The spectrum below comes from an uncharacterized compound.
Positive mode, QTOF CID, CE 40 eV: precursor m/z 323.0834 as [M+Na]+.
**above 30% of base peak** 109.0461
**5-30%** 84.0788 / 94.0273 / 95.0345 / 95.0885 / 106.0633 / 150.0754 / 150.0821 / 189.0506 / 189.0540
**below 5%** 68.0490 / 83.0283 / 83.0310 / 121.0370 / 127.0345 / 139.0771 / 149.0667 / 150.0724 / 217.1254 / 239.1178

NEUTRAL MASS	300.0944
PRECURSOR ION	C13H17FN2NaO3S+
DIAGNOSTIC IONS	109.0461 = fluorobenzyl, 84.0788 = tetrahydropyridinium (piperidine type)
FORMULA	C13H17FN2O3S
SMILES	NC(=O)C1CCCN(S(=O)(=O)Cc2ccc(F)cc2)C1
